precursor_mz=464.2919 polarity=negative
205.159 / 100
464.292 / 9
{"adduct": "[M-H]-", "candidate_formulas": "C28H39N3O3 (+0.1 ppm), C19H41FN7O3P (-0.2 ppm), C20H43N5O5S (+1.5 ppm), C25H40FN3O4 (-2.4 ppm), C22H41F2N3O5 (-4.8 ppm); 32 CHNOPSFCl formulas within 5 ppm", "formula": "C28H39N3O3", "class": "Organic oxygen compounds > Organooxygen compounds > Carbonyl compounds", "smiles": "Cc1cc2nc(NCCCO)n(CC(=O)c3cc(C(C)(C)C)c(O)c(C(C)(C)C)c3)c2cc1C", "instrument": "Orbitrap ID-X", "collision_energy": "45% (normalized)"}
